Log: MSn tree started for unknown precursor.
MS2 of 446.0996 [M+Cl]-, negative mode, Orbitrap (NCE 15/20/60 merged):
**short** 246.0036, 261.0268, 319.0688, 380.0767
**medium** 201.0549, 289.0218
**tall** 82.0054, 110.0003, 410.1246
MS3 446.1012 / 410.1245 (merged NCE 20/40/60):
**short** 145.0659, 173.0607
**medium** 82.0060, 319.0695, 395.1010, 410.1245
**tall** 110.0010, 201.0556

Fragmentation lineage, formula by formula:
C22H21ClNO7-, minus ClH gives C22H20NO7-
1. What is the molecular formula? C22H21NO7
2. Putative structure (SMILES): COc1cc(NC(=O)c2cc(=O)c(OCc3ccccc3)co2)cc(OC)c1OC
